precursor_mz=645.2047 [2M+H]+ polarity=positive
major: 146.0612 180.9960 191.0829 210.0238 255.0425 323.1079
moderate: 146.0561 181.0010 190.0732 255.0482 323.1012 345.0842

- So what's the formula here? C15H18N2O4S
- Structure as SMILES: NC(=O)CN(C1CCCC1)S(=O)(=O)c1cc2ccccc2o1
- MS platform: Bruker timsTOF Pro 2
- CE: 20/40/60 eV combined
- CCS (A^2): 247.0
